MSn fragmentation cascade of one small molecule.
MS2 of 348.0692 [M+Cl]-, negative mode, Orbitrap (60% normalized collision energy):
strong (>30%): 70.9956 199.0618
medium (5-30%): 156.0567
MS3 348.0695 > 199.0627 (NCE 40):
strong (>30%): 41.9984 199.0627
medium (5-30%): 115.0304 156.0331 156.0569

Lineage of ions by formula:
C15H15ClN5OS- -(C5H8ClNS)-> C10H7N4O-
Q: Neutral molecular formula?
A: C15H15N5OS
Q: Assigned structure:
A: n1c(C)sc(C(=O)Nc2cccc(-c3n[nH]c(C)n3)c2)c1C
